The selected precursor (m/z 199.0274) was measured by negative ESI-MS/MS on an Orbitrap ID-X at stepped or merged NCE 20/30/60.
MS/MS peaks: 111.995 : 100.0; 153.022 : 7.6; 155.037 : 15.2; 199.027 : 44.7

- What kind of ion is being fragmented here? [M-H]-
- Candidate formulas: C7H9N2O3P (-2.0 ppm), C8H9ClN2O2 (-2.9 ppm), C5H12O6S (-3.9 ppm); 6 CHNOPSFCl formulas within 5 ppm
- Formula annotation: C8H9ClN2O2
- What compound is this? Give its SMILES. CN(CC(=O)O)c1ccc(Cl)cn1
- Title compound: 2-[(5-chloropyridin-2-yl)(methyl)amino]acetic acid
